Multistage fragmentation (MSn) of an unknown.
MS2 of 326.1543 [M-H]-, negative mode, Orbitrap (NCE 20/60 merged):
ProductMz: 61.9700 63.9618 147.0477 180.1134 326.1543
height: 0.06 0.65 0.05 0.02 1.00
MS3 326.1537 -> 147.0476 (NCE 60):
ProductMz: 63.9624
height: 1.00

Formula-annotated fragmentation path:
C15H24N3O3S- -(C9H13N3O)-> C6H11O2S-
FORMULA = C15H25N3O3S
SMILES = C1CCCC(S(=O)(=O)Nc2cnn(CC3CCOCC3)c2)C1
